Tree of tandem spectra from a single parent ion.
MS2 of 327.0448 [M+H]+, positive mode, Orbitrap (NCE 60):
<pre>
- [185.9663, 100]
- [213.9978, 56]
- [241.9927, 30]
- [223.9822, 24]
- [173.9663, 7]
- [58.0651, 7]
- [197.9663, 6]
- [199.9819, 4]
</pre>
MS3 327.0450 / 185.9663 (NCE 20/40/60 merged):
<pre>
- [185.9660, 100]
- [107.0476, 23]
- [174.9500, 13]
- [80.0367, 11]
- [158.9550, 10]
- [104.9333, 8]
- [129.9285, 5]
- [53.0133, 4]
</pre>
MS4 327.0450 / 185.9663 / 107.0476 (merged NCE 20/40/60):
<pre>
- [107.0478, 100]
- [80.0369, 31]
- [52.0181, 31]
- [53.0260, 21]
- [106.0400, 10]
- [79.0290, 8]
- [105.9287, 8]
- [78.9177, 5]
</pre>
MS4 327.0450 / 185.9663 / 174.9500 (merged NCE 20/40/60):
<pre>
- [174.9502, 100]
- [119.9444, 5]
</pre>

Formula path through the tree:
C12H16BrN4O2+, minus C7H11NO2 gives C5H5BrN3+, minus Br gives C5H5N3+
{"formula": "C12H15BrN4O2", "smiles": "C1C(C(=O)NC2CC2)OCCN1c1ncc(Br)cn1"}
